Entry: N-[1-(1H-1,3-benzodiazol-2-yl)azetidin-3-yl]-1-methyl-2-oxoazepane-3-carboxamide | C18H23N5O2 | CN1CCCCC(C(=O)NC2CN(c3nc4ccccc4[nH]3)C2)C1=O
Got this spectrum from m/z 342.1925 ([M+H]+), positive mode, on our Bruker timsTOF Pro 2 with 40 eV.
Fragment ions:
Strong (>30%): [215.093 [C11H11N4O+]]
Medium (5-30%): [146.072 [C8H8N3+] 172.087 [C10H10N3+] 189.114 [C10H13N4+]]
Weak (<5%): [154.087 [C8H12NO2+] 190.112 342.192 [C18H24N5O2+]]
CCS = 186.6
